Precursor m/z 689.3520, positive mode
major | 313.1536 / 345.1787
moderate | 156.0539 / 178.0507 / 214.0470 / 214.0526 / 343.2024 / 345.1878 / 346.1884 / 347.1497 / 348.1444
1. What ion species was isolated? [2M+H]+
2. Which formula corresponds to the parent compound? C19H24N2O4
3. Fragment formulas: 313.1536 C18H21N2O3+
4. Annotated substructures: amide, methoxy, benzene ring, furan
5. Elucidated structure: C(=O)(Nc1cccc(C(=O)NCC(CC)(CC)OC)c1)c1ccco1
6. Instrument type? Bruker timsTOF Pro 2
7. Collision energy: 20/40/60 eV combined
8. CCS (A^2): 252.1
